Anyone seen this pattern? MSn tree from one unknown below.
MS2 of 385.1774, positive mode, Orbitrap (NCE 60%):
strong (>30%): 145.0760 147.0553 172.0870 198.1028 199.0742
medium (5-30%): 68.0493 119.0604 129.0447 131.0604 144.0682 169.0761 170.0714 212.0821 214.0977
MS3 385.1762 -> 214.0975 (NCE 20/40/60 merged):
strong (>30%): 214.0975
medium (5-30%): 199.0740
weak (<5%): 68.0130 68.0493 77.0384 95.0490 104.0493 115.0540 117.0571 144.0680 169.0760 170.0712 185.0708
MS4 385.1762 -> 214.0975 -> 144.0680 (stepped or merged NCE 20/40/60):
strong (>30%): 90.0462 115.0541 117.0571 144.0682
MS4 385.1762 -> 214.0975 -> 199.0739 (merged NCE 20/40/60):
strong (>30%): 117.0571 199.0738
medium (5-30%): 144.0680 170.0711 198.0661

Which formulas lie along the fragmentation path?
C22H21N6O+ -(C10H9N3)-> C12H12N3O+ -(C3H4NO)-> C9H8N2+
C22H21N6O+ -(C10H9N3)-> C12H12N3O+ -(CH3)-> C11H9N3O+
Precursor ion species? [M+H]+. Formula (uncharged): C22H20N6O. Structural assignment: O=c1cc(N2CCN(c3cnc4ccccc4n3)CC2)c(-c2ccccc2)n[nH]1.
